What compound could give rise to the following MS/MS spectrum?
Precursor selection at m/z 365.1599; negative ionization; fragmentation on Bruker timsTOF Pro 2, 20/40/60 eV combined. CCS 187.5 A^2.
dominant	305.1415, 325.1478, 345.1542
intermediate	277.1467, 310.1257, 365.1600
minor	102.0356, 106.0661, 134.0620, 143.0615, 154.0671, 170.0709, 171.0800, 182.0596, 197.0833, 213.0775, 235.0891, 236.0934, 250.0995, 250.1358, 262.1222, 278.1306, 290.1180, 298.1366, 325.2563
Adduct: [M-H]-
Formula: C18H21F3N4O
Rdbe: 9
Smiles: Cn1cc(Nc2cccc(NC(=O)C3CCCCC3C(F)(F)F)c2)cn1
Name: rac-(1R,2R)-N-{3-[(1-methyl-1H-pyrazol-4-yl)amino]phenyl}-2-(trifluoromethyl)cyclohexane-1-carboxamide
